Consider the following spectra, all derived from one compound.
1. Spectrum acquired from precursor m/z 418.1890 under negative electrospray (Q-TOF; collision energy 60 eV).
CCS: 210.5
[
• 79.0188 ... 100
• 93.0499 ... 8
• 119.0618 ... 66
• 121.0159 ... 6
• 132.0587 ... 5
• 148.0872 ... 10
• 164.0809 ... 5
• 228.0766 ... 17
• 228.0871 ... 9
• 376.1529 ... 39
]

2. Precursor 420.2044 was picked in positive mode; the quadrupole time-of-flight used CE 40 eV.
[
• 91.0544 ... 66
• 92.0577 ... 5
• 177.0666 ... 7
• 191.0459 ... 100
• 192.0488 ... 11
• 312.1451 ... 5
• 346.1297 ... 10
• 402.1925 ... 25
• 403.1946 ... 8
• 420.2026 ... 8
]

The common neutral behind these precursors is 419.1963 from 418.1890 as [M-H]-, 419.1971 from 420.2044 as [M+H]+.
Question: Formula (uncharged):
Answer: C23H25N5O3
Question: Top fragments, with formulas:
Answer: from the [M+H]+ precursor, 402.1925 C23H24N5O2+, 346.1297 C19H16N5O2+, 312.1451 C16H18N5O2+, 191.0459 C9H7N2O3+, 91.0544 C7H7+
Question: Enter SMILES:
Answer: c1cccc(Cn2nc(C(C)(C)C)cc2NC(=O)c2c(C)oc3ncn(C)c(=O)c23)c1
